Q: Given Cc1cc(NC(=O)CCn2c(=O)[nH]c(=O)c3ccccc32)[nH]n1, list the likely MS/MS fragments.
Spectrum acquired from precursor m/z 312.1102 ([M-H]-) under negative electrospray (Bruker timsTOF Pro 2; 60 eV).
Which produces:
- medium (5 to 30%): 145.0413 [C8H5N2O-]; 96.0562 [C4H6N3-]
- large (over 30%): 161.0353 [C8H5N2O2-]
Collision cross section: 177.4
